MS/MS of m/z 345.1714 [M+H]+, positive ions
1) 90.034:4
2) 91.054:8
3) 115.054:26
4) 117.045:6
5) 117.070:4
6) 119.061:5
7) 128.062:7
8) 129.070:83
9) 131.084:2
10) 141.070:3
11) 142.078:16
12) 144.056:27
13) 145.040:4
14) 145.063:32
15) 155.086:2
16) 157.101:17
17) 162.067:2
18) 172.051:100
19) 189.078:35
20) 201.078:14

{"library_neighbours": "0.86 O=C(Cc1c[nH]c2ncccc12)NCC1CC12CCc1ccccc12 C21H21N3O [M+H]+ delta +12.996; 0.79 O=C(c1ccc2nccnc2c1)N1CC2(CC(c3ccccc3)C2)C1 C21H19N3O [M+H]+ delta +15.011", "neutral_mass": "344.1637", "candidate_formulas": "C21H20N4O (+1.2 ppm), C14H30Cl2N2O3 (+2.3 ppm), C17H28O5S (-4.7 ppm), C14H17FN10 (+5.7 ppm); 52 CHNOPSFCl formulas within 10 ppm", "formula": "C21H20N4O", "smiles": "O=C(NCC1CC12CCc1ccccc12)c1cccc(-n2cncn2)c1", "instrument": "Bruker timsTOF Pro 2", "collision_energy": "40 eV", "ccs": "184.0"}
